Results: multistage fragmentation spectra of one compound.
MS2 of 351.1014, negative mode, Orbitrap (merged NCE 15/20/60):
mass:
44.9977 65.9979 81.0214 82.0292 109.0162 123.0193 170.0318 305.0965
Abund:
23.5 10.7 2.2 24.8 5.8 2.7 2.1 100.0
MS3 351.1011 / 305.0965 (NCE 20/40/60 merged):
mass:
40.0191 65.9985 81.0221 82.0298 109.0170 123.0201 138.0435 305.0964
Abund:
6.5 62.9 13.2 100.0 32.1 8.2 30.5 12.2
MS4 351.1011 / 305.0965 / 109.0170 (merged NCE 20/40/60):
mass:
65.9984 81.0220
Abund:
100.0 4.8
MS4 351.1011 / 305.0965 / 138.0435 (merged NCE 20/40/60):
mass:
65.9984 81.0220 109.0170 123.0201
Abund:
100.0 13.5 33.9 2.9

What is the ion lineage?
C16H19N2O5S-, minus CH2O2 gives C15H17N2O3S-, minus C10H14NOS gives C5H3NO2-
C16H19N2O5S-, minus CH2O2 gives C15H17N2O3S-, minus C9H11OS gives C6H6N2O2-
Q: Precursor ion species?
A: [M+HCOO]-
Q: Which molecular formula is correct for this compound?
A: C15H18N2O3S
Q: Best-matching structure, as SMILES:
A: Cc1oncc1C(=O)NCC1(c2cccs2)CCOCC1
